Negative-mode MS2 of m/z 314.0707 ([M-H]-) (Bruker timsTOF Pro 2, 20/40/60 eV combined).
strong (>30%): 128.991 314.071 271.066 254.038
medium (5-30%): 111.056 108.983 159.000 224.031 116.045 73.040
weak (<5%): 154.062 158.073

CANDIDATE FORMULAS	C13H15ClFN3O3 (-2.0 ppm), C8H18ClN5O4S (+3.7 ppm), C14H10FN5O3 (+3.8 ppm), C11H15Cl2N7 (+4.4 ppm), C22H9N3 (-5.3 ppm); 56 CHNOPSFCl formulas within 10 ppm
FORMULA	C13H15ClFN3O3
SMILES	NC(=O)NC(=O)CNC1CCOC1c1ccc(Cl)c(F)c1
